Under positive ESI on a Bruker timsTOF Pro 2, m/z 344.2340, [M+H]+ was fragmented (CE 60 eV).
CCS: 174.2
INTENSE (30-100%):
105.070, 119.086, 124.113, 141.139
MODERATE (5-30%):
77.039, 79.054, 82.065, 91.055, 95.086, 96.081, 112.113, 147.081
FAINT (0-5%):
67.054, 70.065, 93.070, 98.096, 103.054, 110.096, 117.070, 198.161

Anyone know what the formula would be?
C20H29N3O2
SMILES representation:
Cc1ccc(CCC(=O)NCC(=O)N2CCC3(CCNC3)CC2)cc1
